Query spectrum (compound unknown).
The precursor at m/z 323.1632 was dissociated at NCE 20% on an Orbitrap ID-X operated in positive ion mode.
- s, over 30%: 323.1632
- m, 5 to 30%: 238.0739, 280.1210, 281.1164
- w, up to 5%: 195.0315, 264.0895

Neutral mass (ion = [M+H]+): 323.1632 - 1.0073 = 322.1559 Da.
Mass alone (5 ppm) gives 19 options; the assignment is C16H23ClN4O, error -0.4 ppm, RDBE 7.
Annotated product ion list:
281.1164 C13H18ClN4O+, loss of propene (C3H6)
280.1210 C14H19ClN3O+, loss of C2H5N
238.0739 C11H13ClN3O+, loss of C5H11N
195.0315 C9H8ClN2O+, loss of C7H16N2
Which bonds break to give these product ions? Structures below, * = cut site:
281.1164 *Nc1cc(C(=O)N2CCN(C(C)C)CC2)c(Cl)cn1
195.0315 *C(=O)c1cc(NC2CC2)ncc1Cl
The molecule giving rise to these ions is CC(C)N1CCN(C(=O)c2cc(NC3CC3)ncc2Cl)CC1 (C16H23ClN4O).
